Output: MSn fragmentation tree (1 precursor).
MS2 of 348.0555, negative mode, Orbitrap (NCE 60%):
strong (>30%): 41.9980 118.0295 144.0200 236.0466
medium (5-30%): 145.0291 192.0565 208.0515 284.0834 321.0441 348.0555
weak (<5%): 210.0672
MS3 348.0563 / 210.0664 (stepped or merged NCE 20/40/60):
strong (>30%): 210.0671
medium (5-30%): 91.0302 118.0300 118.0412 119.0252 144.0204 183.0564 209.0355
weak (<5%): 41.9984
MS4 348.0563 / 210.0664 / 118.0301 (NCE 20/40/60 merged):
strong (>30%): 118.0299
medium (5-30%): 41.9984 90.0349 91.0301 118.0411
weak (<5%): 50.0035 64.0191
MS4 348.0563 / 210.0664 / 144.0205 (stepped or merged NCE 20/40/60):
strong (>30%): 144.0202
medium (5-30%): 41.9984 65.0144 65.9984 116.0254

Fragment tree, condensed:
C19H11ClN3O2-, minus C7H3ClO gives C12H8N3O-, minus C5H4N2 gives C7H4NO-
ADDUCT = [M-H]-
FORMULA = C19H12ClN3O2
NAME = N-[5-(1,3-benzoxazol-2-yl)pyridin-3-yl]-3-chlorobenzamide
SMILES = O=C(Nc1cncc(-c2nc3ccccc3o2)c1)c1cccc(Cl)c1
